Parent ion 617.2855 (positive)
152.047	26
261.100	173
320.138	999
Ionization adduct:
[2M+Na]+
Which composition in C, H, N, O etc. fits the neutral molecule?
C17H19N3O2
Can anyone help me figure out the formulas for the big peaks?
320.138 C17H19N3NaO2+; 261.100 C15H14N2NaO+
SMILES:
CNC(=O)C1(NC(=O)c2nccc3ccccc23)CCCC1
Title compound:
N-[1-(methylcarbamoyl)cyclopentyl]isoquinoline-1-carboxamide
Instrument:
Bruker timsTOF Pro 2
Which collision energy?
60 eV
Collision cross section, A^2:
246.0
